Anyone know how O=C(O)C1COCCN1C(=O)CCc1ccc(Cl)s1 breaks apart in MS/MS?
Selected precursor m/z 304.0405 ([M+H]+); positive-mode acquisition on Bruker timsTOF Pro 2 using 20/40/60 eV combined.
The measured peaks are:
+++ above 30% of base peak: 86.061 [C4H8NO+],130.972 [C5H4ClS+],132.066 [C5H10NO3+] | ++ 5-30%: 258.036 [C11H13ClNO2S+] | + below 5%: 87.000,304.041 [C12H15ClNO4S+]
